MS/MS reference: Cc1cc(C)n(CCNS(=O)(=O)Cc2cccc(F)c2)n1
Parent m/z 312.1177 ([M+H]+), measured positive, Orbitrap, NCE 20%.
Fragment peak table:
97.076 5
109.045 38
152.087 15
186.069 5
205.113 24
248.156 6
312.117 100
